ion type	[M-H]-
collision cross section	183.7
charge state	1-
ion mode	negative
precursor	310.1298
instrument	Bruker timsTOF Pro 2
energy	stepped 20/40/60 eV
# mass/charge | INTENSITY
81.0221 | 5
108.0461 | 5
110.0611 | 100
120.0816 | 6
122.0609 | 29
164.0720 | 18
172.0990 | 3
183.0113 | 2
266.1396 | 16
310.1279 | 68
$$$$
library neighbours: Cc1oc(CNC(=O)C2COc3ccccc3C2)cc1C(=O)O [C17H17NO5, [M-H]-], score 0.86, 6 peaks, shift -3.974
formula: C15H21NO6
precursor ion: C15H20NO6-
fragments: 164.0720 C9H10NO2-, 122.0609 C7H8NO-, 110.0611 C6H8NO-
rdbe: 6
smiles: Cc1oc(CNC(=O)CCOCC2CCCO2)cc1C(=O)O
